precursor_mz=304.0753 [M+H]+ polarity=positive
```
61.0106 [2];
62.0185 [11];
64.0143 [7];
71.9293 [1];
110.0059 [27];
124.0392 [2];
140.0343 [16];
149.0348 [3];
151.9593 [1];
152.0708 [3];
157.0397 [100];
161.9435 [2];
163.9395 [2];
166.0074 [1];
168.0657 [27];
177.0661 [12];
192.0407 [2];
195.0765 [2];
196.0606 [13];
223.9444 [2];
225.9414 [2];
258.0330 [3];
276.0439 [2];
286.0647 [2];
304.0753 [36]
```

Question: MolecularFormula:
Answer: C14H13N3O3S
Question: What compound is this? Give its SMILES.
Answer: O=C(c1ccc2nccnc2c1)N1CC2CC1CS2(=O)=O
Question: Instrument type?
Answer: Orbitrap ID-X
Question: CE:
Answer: 30% (normalized)
